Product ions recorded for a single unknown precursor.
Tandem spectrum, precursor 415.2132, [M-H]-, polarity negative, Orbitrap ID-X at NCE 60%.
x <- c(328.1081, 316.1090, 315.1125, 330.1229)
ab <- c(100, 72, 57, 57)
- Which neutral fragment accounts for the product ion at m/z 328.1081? C5H13N
- Determine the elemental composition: C25H28N4O2
- Which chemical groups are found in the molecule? amide, methoxy, tertiary amine, aniline nitrogen, benzene ring, pyridine, piperazine
- Connectivity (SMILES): c1cc(NC(=O)c2ccc(-c3ccncc3)c(C)c2)cc(N2CCN(C)CC2)c1OC
